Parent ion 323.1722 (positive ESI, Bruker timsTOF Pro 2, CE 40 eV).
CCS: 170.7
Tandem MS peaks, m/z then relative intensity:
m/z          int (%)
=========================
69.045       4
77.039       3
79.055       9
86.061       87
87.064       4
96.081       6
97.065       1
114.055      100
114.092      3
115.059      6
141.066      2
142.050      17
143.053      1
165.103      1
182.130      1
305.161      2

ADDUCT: [M+H]+
FORMULA: C15H22N4O4
GROUPS: amide; lactam; alcohol; morpholine; pyrazole
SMILES: O=C(CN1CCOCC1=O)NC1CC(Cn2cccn2)CC1O
